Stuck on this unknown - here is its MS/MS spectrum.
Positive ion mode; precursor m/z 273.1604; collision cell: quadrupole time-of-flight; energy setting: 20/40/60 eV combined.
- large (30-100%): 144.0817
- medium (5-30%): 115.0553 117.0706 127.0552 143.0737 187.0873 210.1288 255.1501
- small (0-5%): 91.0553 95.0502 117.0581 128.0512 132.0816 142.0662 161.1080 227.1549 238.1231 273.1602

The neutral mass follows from [M+H]+ as 273.1604 - 1.0073 = 272.1531 Da.
13 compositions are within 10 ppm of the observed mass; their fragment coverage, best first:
C16H20N2O2 +2.4 ppm, 98%
C7H22FN6O2P +2.0 ppm, 90%
C9H17FN8O +8.0 ppm, 90%
Checked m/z 227.1549 again - fits C15H19N2+ under C16H20N2O2, nothing fits under C9H17FN8O.
Final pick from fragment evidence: C16H20N2O2, at +2.4 ppm, RDBE 8.
Taking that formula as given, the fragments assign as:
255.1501 C16H19N2O+, loss of water (H2O)
187.0873 C11H11N2O+, loss of C5H10O
144.0817 C10H10N+, loss of C6H11NO2
143.0737 C10H9N+, loss of C6H12NO2
127.0552 C10H7+, loss of C6H14N2O2
117.0581 C8H7N+, loss of C8H14NO2
115.0553 C9H7+, loss of C7H14N2O2
Output: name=1-hydroxy-N-[2-(1H-indol-3-yl)ethyl]cyclopentane-1-carboxamide; formula=C16H20N2O2; smiles=O=C(NCCc1c[nH]c2ccccc12)C1(O)CCCC1
